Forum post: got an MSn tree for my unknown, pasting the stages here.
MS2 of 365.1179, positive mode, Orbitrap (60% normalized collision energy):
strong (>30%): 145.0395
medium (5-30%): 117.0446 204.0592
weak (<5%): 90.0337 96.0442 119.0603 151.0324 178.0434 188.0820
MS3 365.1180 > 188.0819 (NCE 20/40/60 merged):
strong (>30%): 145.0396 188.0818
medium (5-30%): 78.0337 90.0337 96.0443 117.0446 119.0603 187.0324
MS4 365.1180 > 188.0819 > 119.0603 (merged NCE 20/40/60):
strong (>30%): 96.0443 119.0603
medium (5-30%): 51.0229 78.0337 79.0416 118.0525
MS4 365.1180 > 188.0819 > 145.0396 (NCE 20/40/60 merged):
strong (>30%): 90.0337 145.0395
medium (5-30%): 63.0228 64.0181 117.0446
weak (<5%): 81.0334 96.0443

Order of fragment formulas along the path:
C18H17N6OS+ -(C8H7N3S)-> C10H10N3O+ -(C3H3NO)-> C7H7N2+
C18H17N6OS+ -(C8H7N3S)-> C10H10N3O+ -(C2H5N)-> C8H5N2O+
adduct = [M+H]+
formula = C18H16N6OS
smiles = O=C(c1cnc2ccccn12)N1CCN(c2ncnc3ccsc23)CC1
name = 1-{imidazo[1,2-a]pyridine-3-carbonyl}-4-{thieno[3,2-d]pyrimidin-4-yl}piperazine
